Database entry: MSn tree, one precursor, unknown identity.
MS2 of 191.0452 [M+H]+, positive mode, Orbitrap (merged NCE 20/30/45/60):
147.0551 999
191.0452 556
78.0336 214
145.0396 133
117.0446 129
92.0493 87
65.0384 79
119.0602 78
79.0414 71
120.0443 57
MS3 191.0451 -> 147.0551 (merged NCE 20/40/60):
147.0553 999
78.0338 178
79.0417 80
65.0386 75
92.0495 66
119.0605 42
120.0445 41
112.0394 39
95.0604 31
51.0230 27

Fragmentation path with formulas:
C9H7N2O3+ -(CO2)-> C8H7N2O+
Question: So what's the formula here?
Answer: C9H6N2O3
Question: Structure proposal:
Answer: O=C(O)c1c[nH]c2ccncc2c1=O
Question: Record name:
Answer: 4-HYDROXY-1,6-NAPHTHYRIDINE-3-CARBOXYLIC ACID
